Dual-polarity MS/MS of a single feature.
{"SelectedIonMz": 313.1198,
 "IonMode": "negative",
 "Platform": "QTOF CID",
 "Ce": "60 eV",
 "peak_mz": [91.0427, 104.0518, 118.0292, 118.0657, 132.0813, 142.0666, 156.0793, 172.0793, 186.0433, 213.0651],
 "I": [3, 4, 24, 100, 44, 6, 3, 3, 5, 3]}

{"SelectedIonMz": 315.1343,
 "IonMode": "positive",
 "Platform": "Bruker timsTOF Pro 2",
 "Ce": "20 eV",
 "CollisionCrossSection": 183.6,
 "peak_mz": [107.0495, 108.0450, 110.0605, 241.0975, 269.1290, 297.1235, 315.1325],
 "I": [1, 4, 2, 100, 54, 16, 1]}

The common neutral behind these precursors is 314.1271 from 313.1198 as [M-H]-; 314.1270 from 315.1343 as [M+H]+.
- What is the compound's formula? C17H18N2O4
- Fragment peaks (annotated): from the [M+H]+ precursor, 297.1235 C17H17N2O3+, 269.1290 C16H17N2O2+, 241.0975 C14H13N2O2+, 108.0450 C6H6NO+
- Assigned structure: CC(Cc1ccc(NC(=O)c2cc(C3CC3)no2)cc1)C(=O)O
